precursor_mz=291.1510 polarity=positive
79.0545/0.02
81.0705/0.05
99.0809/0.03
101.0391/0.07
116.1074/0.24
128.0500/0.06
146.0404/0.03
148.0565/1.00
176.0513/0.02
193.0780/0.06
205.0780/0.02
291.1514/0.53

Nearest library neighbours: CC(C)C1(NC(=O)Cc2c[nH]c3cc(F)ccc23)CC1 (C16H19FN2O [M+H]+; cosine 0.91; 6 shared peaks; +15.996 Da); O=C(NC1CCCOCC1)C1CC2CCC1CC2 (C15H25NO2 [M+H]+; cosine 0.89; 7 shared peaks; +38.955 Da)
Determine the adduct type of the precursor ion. [M+H]+
Q: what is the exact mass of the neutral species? 290.1431
What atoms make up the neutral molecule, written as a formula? C16H19FN2O2
Neutral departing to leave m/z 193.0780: C6H10O
SMILES: O=C(Cc1c[nH]c2cc(F)ccc12)NCC1CCCCO1
Instrument: Bruker timsTOF Pro 2
Energy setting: stepped 20/40/60 eV
Collision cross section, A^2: 168.3
